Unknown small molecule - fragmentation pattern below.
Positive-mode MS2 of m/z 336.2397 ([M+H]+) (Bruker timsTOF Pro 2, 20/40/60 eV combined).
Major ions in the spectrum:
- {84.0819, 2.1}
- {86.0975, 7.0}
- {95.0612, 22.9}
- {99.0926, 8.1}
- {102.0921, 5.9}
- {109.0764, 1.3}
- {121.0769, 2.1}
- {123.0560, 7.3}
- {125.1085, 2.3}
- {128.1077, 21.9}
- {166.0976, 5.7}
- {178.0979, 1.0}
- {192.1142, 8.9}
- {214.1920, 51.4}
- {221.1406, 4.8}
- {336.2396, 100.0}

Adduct [M+H]+ -> M = 336.2397 - 1.0073 = 335.2324 Da
How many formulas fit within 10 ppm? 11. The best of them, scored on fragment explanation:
C17H29N5O2 +0.9 ppm, 100%
C12H30ClN9 +3.4 ppm, 75%
C12H27F2N9 -9.9 ppm, 91%
m/z 123.0560 fits C17H29N5O2 (as C6H7N2O+) and rules out C12H27F2N9.
Fragment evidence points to C17H29N5O2; deviation +0.9 ppm, 6 rings plus double bonds.
So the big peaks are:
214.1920 C11H24N3O+, loss of C6H6N2O
192.1142 C10H14N3O+, loss of C7H16N2O
128.1077 C7H14NO+, loss of C10H16N4O
123.0560 C6H7N2O+, loss of C11H23N3O
99.0926 C5H11N2+, loss of C12H19N3O2
95.0612 C5H7N2+, loss of C12H23N3O2
86.0975 C5H12N+, loss of C12H18N4O2
So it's CCN1CCOC(CN2CCN(C(=O)Cc3cc(C)[nH]n3)CC2)C1, which fits C17H29N5O2.
